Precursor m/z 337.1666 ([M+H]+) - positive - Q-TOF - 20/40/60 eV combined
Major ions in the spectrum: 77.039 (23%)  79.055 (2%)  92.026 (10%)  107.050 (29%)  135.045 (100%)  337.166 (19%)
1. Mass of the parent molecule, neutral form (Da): 336.1586
2. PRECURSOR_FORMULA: C19H21N4O2+
3. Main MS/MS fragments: 135.045 C8H7O2+; 107.050 C7H7O+; 77.039 C6H5+
4. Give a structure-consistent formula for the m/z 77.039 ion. C6H5+
5. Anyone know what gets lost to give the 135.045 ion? C11H14N4
6. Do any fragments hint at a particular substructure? 135.045 = methylenedioxybenzyl or methoxybenzoyl, 77.039 = phenyl
7. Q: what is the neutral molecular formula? C19H20N4O2
8. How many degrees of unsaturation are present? 12
9. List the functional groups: amide, methoxy, aniline nitrogen, nitrile, benzene ring, pyridine
10. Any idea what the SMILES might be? COc1cccc(C(=O)N2CCCN(c3ccc(C#N)nc3)CC2)c1
